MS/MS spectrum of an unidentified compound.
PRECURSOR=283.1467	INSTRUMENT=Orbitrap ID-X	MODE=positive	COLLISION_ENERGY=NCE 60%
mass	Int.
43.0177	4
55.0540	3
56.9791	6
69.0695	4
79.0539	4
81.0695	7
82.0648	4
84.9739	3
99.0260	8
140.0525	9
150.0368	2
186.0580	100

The [M+H]+ assignment implies a neutral mass of 283.1467 - 1.0073 = 282.1394 Da.
Mass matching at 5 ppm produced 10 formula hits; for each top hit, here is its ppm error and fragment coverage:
C9H23ClN6S +0.3 ppm, 87%
C16H23ClO2 +2.7 ppm, 14%
C7H19FN8OS +2.7 ppm, 35%
C14H22N2O2S -2.7 ppm, 100%
C12H16F2N6 -3.6 ppm, 79%
C14H22N2O2S explains m/z 43.0177 as C2H3O+, a fragment for which C9H23ClN6S has no subformula.
Selected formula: C14H22N2O2S (error -2.7 ppm, RDBE 5).
Which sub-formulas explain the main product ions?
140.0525 C7H10NS+, loss of C7H13NO2
82.0648 C5H8N+, loss of C9H15NO2S
81.0695 C6H9+, loss of C8H14N2O2S
79.0539 C6H7+, loss of C8H16N2O2S
69.0695 C5H9+, loss of C9H14N2O2S
43.0177 C2H3O+, loss of C12H20N2OS
Portions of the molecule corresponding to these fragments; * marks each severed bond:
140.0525 *c1csc(CC(C)C)n1
The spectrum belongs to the C14H22N2O2S compound CC(C)Cc1nc(C(=O)NC2(C)CCOCC2)cs1.
